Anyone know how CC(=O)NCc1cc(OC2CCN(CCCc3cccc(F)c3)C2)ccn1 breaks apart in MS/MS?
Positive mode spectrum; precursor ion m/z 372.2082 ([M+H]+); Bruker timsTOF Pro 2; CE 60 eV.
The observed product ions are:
[109.0456 100]
[84.0816 15]
[108.0451 14]
[125.0721 11]
[83.0300 6]
Collision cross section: 183.6
